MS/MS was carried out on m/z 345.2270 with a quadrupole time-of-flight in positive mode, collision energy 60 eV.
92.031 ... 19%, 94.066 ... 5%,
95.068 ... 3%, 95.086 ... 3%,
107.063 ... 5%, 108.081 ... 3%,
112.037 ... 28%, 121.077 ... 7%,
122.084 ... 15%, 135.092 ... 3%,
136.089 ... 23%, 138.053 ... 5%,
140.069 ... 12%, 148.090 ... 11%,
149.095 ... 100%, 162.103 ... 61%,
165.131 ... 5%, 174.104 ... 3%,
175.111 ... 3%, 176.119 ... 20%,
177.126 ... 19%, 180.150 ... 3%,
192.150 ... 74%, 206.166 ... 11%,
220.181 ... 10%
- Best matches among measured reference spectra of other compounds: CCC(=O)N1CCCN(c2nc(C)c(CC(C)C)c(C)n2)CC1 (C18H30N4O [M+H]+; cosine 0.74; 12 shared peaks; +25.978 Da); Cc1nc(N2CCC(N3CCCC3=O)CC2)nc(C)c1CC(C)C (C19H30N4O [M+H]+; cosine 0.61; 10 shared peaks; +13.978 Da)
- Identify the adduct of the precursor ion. [M+H]+
- Mass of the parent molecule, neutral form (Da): 344.2188
- Determine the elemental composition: C17H27F3N4
- What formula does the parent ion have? C17H28F3N4+
- What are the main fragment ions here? 192.150 C11H18N3+; 162.103 C9H12N3+; 149.095 C8H11N3+; 136.089 C7H10N3+; 112.037 C3H5F3N+
- Give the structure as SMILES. Cc1nc(N2CCCN(CC(F)(F)F)CC2)nc(C)c1CC(C)C
- Give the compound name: 1-[4,6-dimethyl-5-(2-methylpropyl)pyrimidin-2-yl]-4-(2,2,2-trifluoroethyl)-1,4-diazepane
